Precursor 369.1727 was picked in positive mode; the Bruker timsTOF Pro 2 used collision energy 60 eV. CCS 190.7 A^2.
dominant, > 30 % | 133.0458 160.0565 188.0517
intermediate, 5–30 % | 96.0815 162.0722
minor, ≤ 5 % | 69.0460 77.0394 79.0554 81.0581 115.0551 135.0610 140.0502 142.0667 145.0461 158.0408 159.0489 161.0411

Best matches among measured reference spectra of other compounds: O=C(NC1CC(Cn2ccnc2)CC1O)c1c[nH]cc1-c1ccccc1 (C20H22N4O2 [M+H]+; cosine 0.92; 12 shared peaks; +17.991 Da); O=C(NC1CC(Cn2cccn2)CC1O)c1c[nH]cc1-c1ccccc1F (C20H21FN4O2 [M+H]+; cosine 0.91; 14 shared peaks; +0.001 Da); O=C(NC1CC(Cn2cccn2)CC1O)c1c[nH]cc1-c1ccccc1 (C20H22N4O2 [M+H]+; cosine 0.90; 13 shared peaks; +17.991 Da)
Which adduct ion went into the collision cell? [M+H]+
Determine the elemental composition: C20H21FN4O2
Major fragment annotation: 188.0517 C11H7FNO+, 162.0722 C10H9FN+, 160.0565 C10H7FN+
Which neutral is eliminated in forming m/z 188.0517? C9H15N3O
Deduced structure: O=C(NC1CC(Cn2ccnc2)CC1O)c1c[nH]cc1-c1ccc(F)cc1
Compound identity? rac-4-(4-fluorophenyl)-N-[(1R,2R)-2-hydroxy-4-[(1H-imidazol-1-yl)methyl]cyclopentyl]-1H-pyrrole-3-carboxamide
